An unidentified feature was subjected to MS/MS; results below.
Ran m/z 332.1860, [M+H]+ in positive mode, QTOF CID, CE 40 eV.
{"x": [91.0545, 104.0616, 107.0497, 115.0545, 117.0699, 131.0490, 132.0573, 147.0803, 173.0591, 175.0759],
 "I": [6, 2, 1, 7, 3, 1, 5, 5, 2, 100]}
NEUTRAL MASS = 331.1784
PRECURSOR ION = C19H26NO4+
FRAGMENTS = 175.0759 C11H11O2+, 147.0803 C10H11O+, 132.0573 C9H8O+, 117.0699 C9H9+, 115.0545 C9H7+, 91.0545 C7H7+
DIAGNOSTIC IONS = 91.0545 = benzyl/tropylium
FORMULA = C19H25NO4
RDBE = 8
GROUPS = amide, alcohol, methoxy, benzene ring
SMILES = COc1ccc(C(=O)NC2CC(O)C23CCOCC3)cc1C1CC1
